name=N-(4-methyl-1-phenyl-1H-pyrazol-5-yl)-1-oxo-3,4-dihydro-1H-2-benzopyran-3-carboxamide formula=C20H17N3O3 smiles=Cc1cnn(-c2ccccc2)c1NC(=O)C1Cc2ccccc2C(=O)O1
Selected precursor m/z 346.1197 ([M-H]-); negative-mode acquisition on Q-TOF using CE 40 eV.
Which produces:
92.051 4
103.055 9
171.081 3
172.088 100
198.067 6
283.111 9
284.117 6
302.129 51
Collision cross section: 180.0
